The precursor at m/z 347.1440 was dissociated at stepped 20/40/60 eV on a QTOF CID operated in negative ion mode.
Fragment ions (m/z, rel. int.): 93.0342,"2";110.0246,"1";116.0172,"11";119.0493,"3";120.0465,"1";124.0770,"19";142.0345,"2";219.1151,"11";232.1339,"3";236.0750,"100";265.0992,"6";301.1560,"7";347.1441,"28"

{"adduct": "[M-H]-", "formula": "C18H24N2O3S", "smiles": "COc1ccccc1C(C)NC(=O)C1CSCN1C(=O)C1CCC1", "name": "3-cyclobutanecarbonyl-N-[1-(2-methoxyphenyl)ethyl]-1,3-thiazolidine-4-carboxamide"}
